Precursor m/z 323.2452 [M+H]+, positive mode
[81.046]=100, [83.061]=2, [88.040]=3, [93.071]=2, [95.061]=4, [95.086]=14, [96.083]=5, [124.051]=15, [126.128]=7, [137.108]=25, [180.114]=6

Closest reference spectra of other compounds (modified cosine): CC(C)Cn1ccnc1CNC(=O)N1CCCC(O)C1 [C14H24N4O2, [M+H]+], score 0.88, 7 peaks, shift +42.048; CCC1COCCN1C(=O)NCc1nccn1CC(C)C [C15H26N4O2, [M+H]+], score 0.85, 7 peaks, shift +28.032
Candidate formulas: C15H35N2O3P (-1.9 ppm), C17H30N4O2 (+3.3 ppm), C12H31ClN8 (+5.9 ppm); 11 CHNOPSFCl formulas within 10 ppm
Composition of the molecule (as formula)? C17H30N4O2
Determine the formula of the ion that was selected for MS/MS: C17H31N4O2+
Can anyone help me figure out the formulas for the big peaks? 137.108 C8H13N2+, 124.051 C5H6N3O+, 81.046 C4H5N2+
What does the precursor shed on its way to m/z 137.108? C9H18N2O2
Propose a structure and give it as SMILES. CC(C)Cn1ccnc1CNC(=O)N(C)CC1CCCCC1O
MS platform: Bruker timsTOF Pro 2
Collision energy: 60 eV
